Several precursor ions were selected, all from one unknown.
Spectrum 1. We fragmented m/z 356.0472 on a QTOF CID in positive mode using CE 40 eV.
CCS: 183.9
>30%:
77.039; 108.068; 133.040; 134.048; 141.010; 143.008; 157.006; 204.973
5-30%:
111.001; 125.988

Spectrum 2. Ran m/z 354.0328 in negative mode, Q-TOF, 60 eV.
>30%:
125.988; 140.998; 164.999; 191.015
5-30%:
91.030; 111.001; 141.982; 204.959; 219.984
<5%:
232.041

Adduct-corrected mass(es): 355.0399 from 356.0472 as [M+H]+; 355.0401 from 354.0328 as [M-H]-.
{"formula": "C14H14ClN3O4S", "fragments": "from the [M-H]- precursor, 219.984 C7H7ClNO3S-; 111.001 C6H4Cl-", "smiles": "COc1ccc(S(=O)(=O)Nc2cccc(NC(N)=O)c2)cc1Cl"}
